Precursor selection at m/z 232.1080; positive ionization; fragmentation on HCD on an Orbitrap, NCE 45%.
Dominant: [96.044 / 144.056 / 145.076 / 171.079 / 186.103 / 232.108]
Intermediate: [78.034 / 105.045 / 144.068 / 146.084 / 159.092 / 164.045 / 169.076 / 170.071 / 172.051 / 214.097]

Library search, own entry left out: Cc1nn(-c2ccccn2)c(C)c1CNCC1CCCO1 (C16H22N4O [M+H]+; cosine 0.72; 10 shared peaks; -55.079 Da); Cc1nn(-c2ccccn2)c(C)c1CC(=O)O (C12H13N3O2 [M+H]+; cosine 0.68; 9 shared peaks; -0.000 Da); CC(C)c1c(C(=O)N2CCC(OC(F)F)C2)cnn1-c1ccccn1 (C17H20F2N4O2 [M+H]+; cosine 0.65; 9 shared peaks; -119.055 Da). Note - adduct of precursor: [M+H]+. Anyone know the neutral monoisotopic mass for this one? 231.1008. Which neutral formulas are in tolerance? C12H13N3O2 (-0.2 ppm), C9H17ClF3N (+2.4 ppm), C7H14ClN7 (+3.5 ppm); 4 CHNOPSFCl formulas within 5 ppm. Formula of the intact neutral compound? C12H13N3O2. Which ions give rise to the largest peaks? 214.097 C12H12N3O+; 186.103 C11H12N3+; 172.051 C9H6N3O+; 171.079 C10H9N3+; 169.076 C11H9N2+; 144.056 C8H6N3+; 105.045 C6H5N2+; 78.034 C5H4N+. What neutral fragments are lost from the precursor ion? H2O (water) to 214.097, CH2O2 (formic acid (or H2O + CO)) to 186.103. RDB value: 8. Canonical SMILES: CC(C)c1cc(C(=O)O)nn1-c1ccccn1.
